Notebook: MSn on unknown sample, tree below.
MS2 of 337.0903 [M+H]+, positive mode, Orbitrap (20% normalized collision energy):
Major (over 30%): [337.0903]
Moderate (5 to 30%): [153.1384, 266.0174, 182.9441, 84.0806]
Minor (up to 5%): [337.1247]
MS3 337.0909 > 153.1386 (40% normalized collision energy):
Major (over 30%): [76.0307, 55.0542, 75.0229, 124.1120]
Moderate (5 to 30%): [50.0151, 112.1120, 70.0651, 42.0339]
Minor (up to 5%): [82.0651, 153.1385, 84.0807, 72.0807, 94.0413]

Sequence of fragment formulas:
C16H22BrN2O+ -(C7H5BrO)-> C9H17N2+
{"formula": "C16H21BrN2O", "smiles": "O=C(c1cccc(Br)c1)N1CCC(N2CCCC2)CC1"}
